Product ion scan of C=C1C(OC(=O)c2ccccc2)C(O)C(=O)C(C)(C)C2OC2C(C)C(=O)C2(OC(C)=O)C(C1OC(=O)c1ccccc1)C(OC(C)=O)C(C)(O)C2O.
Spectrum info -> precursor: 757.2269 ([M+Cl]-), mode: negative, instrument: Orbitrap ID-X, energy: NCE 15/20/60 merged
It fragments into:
Mass  Abund  label
59.0133  0.043  C2H3O2-
121.0288  1.000  C7H5O2-
357.1339  0.051
417.1544  0.052
